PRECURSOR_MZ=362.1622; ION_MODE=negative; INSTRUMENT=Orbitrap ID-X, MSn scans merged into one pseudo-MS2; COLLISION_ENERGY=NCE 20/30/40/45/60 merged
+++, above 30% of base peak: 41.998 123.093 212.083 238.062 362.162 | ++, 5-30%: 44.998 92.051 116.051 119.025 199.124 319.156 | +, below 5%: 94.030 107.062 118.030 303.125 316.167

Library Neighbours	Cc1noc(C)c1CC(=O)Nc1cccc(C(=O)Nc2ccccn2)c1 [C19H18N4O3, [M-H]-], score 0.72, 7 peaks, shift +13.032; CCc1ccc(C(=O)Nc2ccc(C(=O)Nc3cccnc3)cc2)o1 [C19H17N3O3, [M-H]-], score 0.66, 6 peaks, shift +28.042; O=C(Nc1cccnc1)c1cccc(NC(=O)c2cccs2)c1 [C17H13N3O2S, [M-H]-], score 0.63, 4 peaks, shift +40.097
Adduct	[M-H]-
Neutral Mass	363.1695
Candidate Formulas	C20H21N5O2 (-0.1 ppm), C14H28F3NO4S (+1.0 ppm), C17H22FN5O3 (-3.3 ppm); 27 CHNOPSFCl formulas within 5 ppm
Formula	C20H21N5O2
Fragments	238.062 C13H8N3O2-, 212.083 C12H10N3O-, 123.093 C7H11N2-
Diagnostic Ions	41.998 = cyanate
Rdbe	13
Groups	amide, benzene ring, pyridine, pyrazole
Smiles	CC(C)(C)c1cc(C(=O)Nc2cccc(C(=O)Nc3ccncc3)c2)n[nH]1
